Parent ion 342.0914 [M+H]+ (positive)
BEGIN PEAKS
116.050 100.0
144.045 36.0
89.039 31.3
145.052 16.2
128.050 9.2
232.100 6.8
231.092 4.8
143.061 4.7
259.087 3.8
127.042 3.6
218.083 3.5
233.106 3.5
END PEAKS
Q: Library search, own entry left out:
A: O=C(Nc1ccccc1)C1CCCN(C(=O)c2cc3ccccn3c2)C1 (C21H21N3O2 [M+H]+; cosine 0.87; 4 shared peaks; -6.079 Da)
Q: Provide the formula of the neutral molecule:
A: C17H15N3O3S
Q: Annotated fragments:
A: 145.052 C9H7NO+; 144.045 C9H6NO+; 128.050 C9H6N+; 116.050 C8H6N+; 89.039 C7H5+
Q: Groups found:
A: amide, sulfonamide, benzene ring, pyridine
Q: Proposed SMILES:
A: c1ccc2cc(C(=O)N3CCc4ccc(S(N)(=O)=O)cc43)cn2c1
Q: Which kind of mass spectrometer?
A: Bruker timsTOF Pro 2
Q: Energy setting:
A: 60 eV
Q: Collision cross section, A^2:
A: 176.0
